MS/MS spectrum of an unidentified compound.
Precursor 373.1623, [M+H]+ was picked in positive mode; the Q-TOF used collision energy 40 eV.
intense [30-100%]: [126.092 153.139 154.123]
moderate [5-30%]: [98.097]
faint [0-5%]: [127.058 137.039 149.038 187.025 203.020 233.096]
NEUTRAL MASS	372.1541
FORMULA	C17H28N2O3S2
RDBE	5
GROUPS	lactam, sulfonamide, thiophene
SMILES	C1CCCCN(CCCNS(=O)(=O)c2ccc(C(C)(C)C)s2)C1=O
